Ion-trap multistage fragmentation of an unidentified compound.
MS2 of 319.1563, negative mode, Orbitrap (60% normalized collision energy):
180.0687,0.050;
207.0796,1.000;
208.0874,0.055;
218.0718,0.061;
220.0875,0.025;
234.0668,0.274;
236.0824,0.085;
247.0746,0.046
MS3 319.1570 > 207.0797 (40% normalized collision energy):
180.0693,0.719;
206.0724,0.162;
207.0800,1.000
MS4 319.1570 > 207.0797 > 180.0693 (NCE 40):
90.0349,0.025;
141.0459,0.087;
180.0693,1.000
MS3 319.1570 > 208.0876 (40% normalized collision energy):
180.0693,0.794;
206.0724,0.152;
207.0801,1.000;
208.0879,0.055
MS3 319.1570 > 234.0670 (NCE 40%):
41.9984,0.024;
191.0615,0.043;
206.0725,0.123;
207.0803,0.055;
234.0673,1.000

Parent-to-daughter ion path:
C19H19N4O- -(C6H10NO)-> C13H9N3- -(CHN)-> C12H8N2-
C19H19N4O- -(C6H9NO)-> C13H10N3-
C19H19N4O- -(C5H11N)-> C14H8N3O-
Adduct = [M-H]-
Formula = C19H20N4O
Smiles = CN1CCCC1C(=O)Nc1ccc(-c2nc3ccccc3[nH]2)cc1
